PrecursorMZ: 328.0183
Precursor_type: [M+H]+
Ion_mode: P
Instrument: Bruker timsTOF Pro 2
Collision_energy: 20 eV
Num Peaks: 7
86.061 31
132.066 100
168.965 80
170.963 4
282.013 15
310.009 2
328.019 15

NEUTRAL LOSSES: CH2O2 (formic acid (or H2O + CO)) to 282.013
FORMULA: C13H14BrNO4
NAME: 4-[2-(2-bromophenyl)acetyl]morpholine-3-carboxylic acid
SMILES: O=C(O)C1COCCN1C(=O)Cc1ccccc1Br
